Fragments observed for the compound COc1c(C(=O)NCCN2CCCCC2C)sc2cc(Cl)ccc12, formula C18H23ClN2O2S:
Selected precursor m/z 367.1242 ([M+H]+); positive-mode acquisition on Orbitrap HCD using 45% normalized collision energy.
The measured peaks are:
tall, over 30%:
252.996; 268.020
medium, 5 to 30%:
224.977
short, up to 5%:
112.112
